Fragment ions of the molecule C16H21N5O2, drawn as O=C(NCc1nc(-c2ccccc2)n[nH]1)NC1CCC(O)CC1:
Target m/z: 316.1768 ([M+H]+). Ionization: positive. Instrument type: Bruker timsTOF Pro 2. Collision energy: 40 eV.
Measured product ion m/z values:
# Product m/z	Abund
158.0719	100
104.0499	32
175.0983	8
146.0717	4
176.0822	2
